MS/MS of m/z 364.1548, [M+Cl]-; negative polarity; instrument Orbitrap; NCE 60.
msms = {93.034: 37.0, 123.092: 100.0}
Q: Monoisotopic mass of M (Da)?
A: 329.1852
Q: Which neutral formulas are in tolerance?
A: C9H25ClFN9O (-0.2 ppm), C17H23N5O2 (+0.7 ppm), C15H28N3O3P (-4.3 ppm), C12H23F4N5O (+4.6 ppm); 14 CHNOPSFCl formulas within 5 ppm
Q: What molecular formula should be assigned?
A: C17H23N5O2
Q: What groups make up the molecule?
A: amide, benzene ring
Q: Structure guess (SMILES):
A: CC(Oc1ccccc1)C(=O)NCc1nnnn1C1CCCCC1
